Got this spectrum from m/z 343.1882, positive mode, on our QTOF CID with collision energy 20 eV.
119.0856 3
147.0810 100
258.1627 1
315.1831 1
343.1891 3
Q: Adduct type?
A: [M+H]+
Q: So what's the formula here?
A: C17H22N6O2
Q: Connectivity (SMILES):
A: Cc1cc(C)c(C(=O)N2CCN(C(=O)Cn3cnnn3)CC2)c(C)c1
Q: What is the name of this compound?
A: 2-(1H-1,2,3,4-tetrazol-1-yl)-1-[4-(2,4,6-trimethylbenzoyl)piperazin-1-yl]ethan-1-one
